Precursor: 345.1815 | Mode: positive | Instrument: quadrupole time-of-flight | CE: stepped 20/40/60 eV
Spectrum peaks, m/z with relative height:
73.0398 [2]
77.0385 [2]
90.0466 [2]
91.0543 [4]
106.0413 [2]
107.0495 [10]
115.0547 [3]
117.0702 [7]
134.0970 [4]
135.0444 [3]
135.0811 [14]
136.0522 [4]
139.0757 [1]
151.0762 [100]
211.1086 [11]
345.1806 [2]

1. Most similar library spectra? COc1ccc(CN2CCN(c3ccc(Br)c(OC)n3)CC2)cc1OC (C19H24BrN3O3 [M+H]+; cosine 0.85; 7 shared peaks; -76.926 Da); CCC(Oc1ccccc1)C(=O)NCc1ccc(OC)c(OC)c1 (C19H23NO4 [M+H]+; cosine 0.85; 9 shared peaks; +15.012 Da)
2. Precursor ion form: [M+H]+
3. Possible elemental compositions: C12H24N8O2S (-0.2 ppm), C19H24N2O4 (+1.8 ppm), C20H20N6 (-2.1 ppm); 52 CHNOPSFCl formulas within 10 ppm
4. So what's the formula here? C19H24N2O4
5. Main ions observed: 211.1086 C10H15N2O3+, 151.0762 C9H11O2+, 135.0811 C9H11O+
6. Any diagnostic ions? 107.0495 = hydroxybenzyl, 91.0543 = benzyl/tropylium
7. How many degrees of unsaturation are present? 9
8. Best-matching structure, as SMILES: COc1ccc(CNC(=O)NC(C)(CO)c2ccccc2)cc1OC
